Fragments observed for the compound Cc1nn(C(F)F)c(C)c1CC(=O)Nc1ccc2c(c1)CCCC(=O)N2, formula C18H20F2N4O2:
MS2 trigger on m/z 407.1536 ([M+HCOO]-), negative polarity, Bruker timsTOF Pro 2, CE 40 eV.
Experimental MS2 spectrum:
mz 109.0772 intens 69 "C6H9N2-"
mz 119.0621 intens 32
mz 139.0679 intens 140 "C7H8FN2-"
mz 159.0557 intens 102 "C9H7N2O-"
mz 175.0870 intens 105 "C10H11N2O-"
mz 185.0533 intens 89 "C8H7F2N2O-"
mz 201.0668 intens 999 "C11H9N2O2-"
mz 341.1459 intens 26
mz 361.1483 intens 658 "C18H19F2N4O2-"
CCS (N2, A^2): 278.4
